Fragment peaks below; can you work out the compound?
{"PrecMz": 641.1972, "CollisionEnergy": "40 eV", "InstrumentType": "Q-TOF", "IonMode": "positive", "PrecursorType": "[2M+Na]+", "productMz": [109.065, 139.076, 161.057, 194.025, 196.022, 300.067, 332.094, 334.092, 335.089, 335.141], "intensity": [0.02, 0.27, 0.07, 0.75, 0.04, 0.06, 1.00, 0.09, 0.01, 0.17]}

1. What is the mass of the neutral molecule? 309.1035
2. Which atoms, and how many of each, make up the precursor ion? C30H38N2NaO8S2+
3. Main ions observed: 332.094 C15H19NNaO4S+; 300.067 C14H15NNaO3S+; 194.025 C7H9NNaO2S+; 161.057 C8H10NaO2+; 139.076 C8H11O2+
4. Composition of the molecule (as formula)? C15H19NO4S
5. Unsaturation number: 7
6. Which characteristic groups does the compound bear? methoxy; sulfonamide; benzene ring; furan
7. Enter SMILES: COCC(NS(=O)(=O)c1ccc(C)cc1)c1ccc(C)o1
